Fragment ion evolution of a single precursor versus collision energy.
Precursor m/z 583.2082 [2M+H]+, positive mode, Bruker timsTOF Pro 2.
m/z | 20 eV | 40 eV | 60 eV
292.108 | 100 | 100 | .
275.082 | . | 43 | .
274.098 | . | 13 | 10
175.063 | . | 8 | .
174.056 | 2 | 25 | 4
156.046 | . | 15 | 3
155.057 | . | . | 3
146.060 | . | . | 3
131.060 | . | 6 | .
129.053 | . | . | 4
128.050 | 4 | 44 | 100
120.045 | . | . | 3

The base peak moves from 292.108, C17H14N3O2+, at the lowest energy to 128.050, C9H6N+, at the highest.
FRAGMENTS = 292.108 C17H14N3O2+, 275.082 C17H11N2O2+, 274.098 C17H12N3O+, 156.046 C10H6NO+, 128.050 C9H6N+
FORMULA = C17H13N3O2
SMILES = NC(=O)c1cccc(NC(=O)c2nccc3ccccc23)c1
